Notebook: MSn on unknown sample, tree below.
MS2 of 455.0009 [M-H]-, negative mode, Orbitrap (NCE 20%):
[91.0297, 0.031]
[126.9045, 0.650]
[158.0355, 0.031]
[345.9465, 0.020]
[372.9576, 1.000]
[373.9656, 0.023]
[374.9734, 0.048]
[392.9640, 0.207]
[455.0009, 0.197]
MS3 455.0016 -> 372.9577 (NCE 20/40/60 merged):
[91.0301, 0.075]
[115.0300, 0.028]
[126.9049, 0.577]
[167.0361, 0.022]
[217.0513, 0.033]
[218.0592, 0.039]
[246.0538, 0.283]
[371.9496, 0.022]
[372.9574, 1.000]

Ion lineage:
C16H13FIN4O3- -(C2H7FO2)-> C14H6IN4O-
Q: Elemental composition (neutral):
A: C16H14FIN4O3
Q: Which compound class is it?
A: Organoheterocyclic compounds > Imidazopyridines
Q: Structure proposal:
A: O=C(NOCCO)c1ccc2cncn2c1Nc1ccc(I)cc1F
